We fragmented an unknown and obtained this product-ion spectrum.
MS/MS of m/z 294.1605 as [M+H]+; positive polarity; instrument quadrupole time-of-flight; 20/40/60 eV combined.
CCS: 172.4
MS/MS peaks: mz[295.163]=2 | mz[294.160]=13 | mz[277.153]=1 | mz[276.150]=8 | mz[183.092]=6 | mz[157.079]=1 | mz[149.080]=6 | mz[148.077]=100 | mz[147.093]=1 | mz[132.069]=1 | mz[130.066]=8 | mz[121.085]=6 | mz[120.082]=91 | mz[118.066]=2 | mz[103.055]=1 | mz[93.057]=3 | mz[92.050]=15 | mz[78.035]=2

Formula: C18H19N3O
Smiles: c1(C)[nH]c2ccccc2c1NC(=O)CCCc1ccccn1
Name: N-(2-methyl-1H-indol-3-yl)-4-(pyridin-2-yl)butanamide
